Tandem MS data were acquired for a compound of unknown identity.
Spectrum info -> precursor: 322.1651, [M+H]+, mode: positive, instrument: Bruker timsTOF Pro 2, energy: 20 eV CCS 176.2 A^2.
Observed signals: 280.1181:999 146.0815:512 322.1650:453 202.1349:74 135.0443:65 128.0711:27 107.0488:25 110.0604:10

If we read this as [M+H]+, the neutral should be 322.1651 - 1.0073 = 321.1578 Da.
28 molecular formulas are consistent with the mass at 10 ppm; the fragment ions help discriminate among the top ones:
C17H23NO5 +0.6 ppm, 100%
C11H24N5O4P +3.8 ppm, 96%
C10H20FN7O4 +5.4 ppm, 96%
Fragments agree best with C17H23NO5, which has 7 rings plus double bonds and a +0.6 ppm error.
Assign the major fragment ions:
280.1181 C14H18NO5+, loss of propene (C3H6)
146.0815 C6H12NO3+, loss of C11H12O2
135.0443 C8H7O2+, loss of C9H17NO3
Give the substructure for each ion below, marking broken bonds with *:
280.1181 *Oc1ccccc1CC(=O)N1CCC(O)(C(=O)O)CC1
146.0815 *N1CCC(O)(C(=O)O)CC1
135.0443 *Oc1ccccc1CC(*)=O
Structure: C1CC(O)(C(=O)O)CCN1C(=O)Cc1ccccc1OC(C)C (C17H23NO5).
